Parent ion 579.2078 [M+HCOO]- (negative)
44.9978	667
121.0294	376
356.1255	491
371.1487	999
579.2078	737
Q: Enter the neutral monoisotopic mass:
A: 534.2101
Q: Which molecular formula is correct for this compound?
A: C27H34O11
Q: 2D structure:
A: COc1ccc(C2OCC3C(c4ccc(OC5OC(CO)C(O)C(O)C5O)c(OC)c4)OCC23)cc1OC
Q: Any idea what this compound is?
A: Phillyrin
Q: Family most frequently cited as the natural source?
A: Oleaceae
Q: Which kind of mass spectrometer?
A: Orbitrap ID-X, MSn scans merged into one pseudo-MS2
Q: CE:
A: merged NCE 15/20/40/60
